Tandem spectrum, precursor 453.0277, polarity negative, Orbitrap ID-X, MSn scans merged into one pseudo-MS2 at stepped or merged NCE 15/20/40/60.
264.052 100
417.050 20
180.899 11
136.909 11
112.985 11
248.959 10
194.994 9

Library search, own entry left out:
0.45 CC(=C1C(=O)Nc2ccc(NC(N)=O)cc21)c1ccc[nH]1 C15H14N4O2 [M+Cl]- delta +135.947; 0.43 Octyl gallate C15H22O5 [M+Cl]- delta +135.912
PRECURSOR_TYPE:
[M+Cl]-
What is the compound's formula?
C17H15Cl2F3N4O
What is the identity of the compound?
4-[3-CHLORO-5-(TRIFLUOROMETHYL)PYRIDIN-2-YL]-N-(3-CHLOROPHENYL)PIPERAZINE-1-CARBOXAMIDE
Compound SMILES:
c1c(Cl)cccc1NC(=O)N1CCN(c2ncc(C(F)(F)F)cc2Cl)CC1
